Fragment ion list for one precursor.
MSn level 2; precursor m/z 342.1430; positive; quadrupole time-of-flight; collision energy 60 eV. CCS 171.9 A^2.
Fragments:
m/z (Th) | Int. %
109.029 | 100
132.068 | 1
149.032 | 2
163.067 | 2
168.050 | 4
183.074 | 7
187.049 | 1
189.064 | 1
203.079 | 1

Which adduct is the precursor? [M+H]+
State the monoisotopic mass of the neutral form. 341.1351
Assignment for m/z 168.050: C8H6F2N2+
Which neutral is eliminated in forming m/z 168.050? C8H13FNO2
What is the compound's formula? C16H18F3N3O2
Best-matching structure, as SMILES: c1coc(C)c1C(=O)N(C)CC1CCc2nc(C(F)(F)F)cn2C1
So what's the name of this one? N,2-dimethyl-N-{[2-(trifluoromethyl)-5H,6H,7H,8H-imidazo[1,2-a]pyridin-6-yl]methyl}furan-3-carboxamide
